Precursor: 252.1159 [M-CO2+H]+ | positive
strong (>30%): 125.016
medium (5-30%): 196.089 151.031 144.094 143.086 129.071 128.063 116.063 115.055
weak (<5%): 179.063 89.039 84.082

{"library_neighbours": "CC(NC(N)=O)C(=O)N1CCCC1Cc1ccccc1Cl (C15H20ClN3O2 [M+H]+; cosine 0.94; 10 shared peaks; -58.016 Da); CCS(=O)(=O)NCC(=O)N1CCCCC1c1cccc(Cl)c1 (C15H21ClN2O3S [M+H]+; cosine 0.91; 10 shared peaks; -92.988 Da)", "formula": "C15H18ClNO3", "name": "3-[2-(3-chlorophenyl)piperidin-1-yl]-2-methyl-3-oxopropanoic acid", "smiles": "CC(C(=O)O)C(=O)N1CCCCC1c1cccc(Cl)c1", "instrument": "Bruker timsTOF Pro 2", "collision_energy": "40 eV", "ccs": "157.6"}
